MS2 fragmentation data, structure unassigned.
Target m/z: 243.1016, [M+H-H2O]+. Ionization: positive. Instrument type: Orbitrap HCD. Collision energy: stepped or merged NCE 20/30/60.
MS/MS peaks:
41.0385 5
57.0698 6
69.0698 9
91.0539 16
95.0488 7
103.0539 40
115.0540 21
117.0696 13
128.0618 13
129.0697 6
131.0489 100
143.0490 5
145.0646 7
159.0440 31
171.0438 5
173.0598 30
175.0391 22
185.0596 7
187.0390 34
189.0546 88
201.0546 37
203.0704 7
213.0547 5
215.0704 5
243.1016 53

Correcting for [M+H-H2O]+, the parent compound comes out at 243.1016 + 17.0033 = 260.1049 Da.
Within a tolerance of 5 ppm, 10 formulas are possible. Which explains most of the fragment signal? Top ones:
C15H16O4 +0.1 ppm, 100%
C6H18FN4O4P -0.3 ppm, 96%
C13H18F2OS +0.9 ppm, 63%
C7H18ClFN4O3 -1.0 ppm, 67%
C8H16N6O2S -2.5 ppm, 67%
Top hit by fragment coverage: C15H16O4 [+0.1 ppm, RDBE 8]
Working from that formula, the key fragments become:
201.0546 C12H9O3+, loss of C3H6
189.0546 C11H9O3+, loss of C4H6
187.0390 C11H7O3+, loss of butene (C4H8)
131.0489 C9H7O+, loss of C6H8O2
103.0539 C8H7+, loss of C7H8O3
Candidate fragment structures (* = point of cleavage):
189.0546 *Cc1c(OC)ccc2ccc(=O)oc12
187.0390 *Cc1c(OC)ccc2ccc(=O)oc12
Assign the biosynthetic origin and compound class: Shikimates and Phenylpropanoids > Coumarins
Taxonomic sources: Micromelum minutum
So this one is Micromarin F, C15H16O4, with SMILES COc1ccc2ccc(=O)oc2c1CC=C(C)CO.
